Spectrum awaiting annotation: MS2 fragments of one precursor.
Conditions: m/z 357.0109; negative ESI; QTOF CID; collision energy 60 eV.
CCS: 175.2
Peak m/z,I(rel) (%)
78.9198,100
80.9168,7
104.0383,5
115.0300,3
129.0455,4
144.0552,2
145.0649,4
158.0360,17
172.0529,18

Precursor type [M-H]-; M(neutral) = 357.0109 + 1.0073 = 358.0182 Da.
Elemental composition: C14H11BrN6O, +1.1 ppm, RDBE 12.
Breaking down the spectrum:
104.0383 C6H4N2-, loss of C8H6BrN4O
78.9198 Br-, loss of C14H10N6O; bromide
Conclusion: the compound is c1(C(=O)Nc2cccc(-n3nnnc3C)c2)cncc(Br)c1, formula C14H11BrN6O.
